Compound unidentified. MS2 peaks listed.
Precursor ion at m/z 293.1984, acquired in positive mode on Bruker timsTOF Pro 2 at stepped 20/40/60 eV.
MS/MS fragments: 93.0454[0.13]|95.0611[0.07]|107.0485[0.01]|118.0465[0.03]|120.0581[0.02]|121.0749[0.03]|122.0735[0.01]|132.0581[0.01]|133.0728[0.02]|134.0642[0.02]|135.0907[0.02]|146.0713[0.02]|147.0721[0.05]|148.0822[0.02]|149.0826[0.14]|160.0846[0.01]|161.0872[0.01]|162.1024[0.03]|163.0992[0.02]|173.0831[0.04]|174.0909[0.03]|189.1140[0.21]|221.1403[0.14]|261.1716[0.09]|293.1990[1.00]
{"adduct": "[M+H]+", "formula": "C15H24N4O2", "smiles": "COC1(C)CN(c2ncnc(N3CC(C)(OC)C3)c2C)C1"}
